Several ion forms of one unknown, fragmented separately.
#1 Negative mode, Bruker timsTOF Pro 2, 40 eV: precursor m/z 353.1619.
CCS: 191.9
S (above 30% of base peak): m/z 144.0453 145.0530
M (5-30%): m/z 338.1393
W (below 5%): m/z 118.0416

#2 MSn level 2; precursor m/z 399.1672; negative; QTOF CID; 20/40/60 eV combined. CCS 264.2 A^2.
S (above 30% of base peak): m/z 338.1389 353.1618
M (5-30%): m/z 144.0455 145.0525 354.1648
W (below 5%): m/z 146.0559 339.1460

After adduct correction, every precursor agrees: 354.1692 from 353.1619 as [M-H]-, 354.1690 from 399.1672 as [M+HCOO]-.
{"formula": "C19H22N4O3", "fragments": "from the [M+HCOO]- precursor, 353.1618 C19H21N4O3-; 144.0455 C9H6NO-", "smiles": "COc1ccc2[nH]cc(CC(=O)Nc3cnn(CC4CCCO4)c3)c2c1", "name": "2-(5-methoxy-1H-indol-3-yl)-N-{1-[(oxolan-2-yl)methyl]-1H-pyrazol-4-yl}acetamide"}
